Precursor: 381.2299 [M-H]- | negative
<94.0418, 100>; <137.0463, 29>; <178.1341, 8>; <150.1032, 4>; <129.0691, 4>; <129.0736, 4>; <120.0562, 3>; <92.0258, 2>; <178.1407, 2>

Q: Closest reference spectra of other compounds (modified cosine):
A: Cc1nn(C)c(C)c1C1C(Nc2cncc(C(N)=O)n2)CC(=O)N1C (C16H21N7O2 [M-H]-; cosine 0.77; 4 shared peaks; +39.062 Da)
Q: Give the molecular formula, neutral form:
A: C22H30N4O2
Q: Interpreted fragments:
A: 178.1341 C10H16N3-; 137.0463 C5H5N4O-; 94.0418 C4H4N3-
Q: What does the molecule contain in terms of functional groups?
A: amide; alcohol; benzene ring; pyrazole
Q: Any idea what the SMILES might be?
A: CC(C)(C)C1CCNc2c(C(=O)NCC3(c4ccccc4)CC(O)C3)cnn21
Q: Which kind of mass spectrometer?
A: Bruker timsTOF Pro 2
Q: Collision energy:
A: 60 eV
Q: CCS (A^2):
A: 197.8
